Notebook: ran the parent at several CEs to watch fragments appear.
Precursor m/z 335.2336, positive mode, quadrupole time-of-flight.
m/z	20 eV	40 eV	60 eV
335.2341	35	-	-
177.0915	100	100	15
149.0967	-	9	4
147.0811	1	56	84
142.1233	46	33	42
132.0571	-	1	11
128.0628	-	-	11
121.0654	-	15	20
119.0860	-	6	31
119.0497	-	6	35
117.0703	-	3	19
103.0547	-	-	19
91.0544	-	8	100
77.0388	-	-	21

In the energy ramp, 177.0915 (C11H13O2+) starts as the base peak and 91.0544 (C7H7+) ends as it.
1. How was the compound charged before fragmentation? [M+H]+
2. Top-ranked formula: C19H30N2O3
3. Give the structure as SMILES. C1c2cc(OC)c(CNCC3CCN(CCO)CC3)cc2OC1C
4. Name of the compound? 2-[4-({[(5-methoxy-2-methyl-2,3-dihydro-1-benzofuran-6-yl)methyl]amino}methyl)piperidin-1-yl]ethan-1-ol
